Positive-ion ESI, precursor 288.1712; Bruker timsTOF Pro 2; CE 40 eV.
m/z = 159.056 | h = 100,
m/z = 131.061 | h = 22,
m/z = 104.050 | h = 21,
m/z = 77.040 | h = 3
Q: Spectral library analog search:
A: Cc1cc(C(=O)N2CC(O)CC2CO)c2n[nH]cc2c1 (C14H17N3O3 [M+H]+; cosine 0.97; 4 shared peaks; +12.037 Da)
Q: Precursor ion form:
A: [M+H]+
Q: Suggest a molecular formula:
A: C16H21N3O2
Q: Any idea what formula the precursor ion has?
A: C16H22N3O2+
Q: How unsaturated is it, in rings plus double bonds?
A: 8
Q: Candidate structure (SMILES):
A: Cc1cc(C(=O)N2CCCC(C)(CO)C2)c2n[nH]cc2c1
